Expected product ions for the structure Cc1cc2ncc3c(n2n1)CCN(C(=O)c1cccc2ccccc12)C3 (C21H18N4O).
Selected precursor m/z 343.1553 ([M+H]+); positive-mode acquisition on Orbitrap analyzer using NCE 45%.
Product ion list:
mz,intensity,formula
145.064,3,
155.049,100,C11H7O+
160.087,84,C9H10N3+
172.087,11,C10H10N3+
190.097,6,
